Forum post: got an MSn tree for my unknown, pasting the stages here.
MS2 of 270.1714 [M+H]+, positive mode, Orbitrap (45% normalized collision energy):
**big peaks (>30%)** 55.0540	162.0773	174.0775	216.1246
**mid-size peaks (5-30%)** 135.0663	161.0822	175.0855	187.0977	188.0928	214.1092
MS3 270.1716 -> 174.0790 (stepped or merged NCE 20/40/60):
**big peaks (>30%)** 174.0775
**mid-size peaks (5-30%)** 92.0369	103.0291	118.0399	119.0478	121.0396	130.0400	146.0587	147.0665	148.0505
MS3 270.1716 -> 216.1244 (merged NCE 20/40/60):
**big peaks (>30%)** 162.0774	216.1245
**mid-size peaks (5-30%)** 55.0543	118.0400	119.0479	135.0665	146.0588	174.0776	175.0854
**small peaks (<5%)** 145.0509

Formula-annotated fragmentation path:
C15H20N5+ -(C4H6)-> C11H14N5+
Q: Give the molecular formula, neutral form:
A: C15H19N5
Q: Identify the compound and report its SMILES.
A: Nc1ccc2c(N(CC3CC3)CC3CC3)ncnc2n1
